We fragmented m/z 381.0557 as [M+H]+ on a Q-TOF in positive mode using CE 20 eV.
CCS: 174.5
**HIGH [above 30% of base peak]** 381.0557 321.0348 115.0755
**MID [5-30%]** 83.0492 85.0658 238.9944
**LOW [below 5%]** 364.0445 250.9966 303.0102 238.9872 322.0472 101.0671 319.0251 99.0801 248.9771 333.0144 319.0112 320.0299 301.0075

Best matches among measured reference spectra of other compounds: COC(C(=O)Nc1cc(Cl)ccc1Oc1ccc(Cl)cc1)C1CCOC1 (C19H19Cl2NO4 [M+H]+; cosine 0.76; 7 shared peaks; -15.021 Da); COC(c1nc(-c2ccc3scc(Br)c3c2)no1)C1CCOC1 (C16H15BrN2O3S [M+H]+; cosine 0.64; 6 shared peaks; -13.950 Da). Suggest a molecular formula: C15H17BrN4O3. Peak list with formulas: 321.0348 C13H14BrN4O+, 238.9944 C8H8BrN4+, 115.0755 C6H11O2+, 85.0658 C5H9O+, 83.0492 C5H7O+. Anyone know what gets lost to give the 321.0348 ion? C2H4O2. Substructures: amide; methoxy; benzene ring; aryl bromide. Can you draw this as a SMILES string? COC(C(=O)Nc1cc(Br)ccc1-n1cncn1)C1CCOC1.
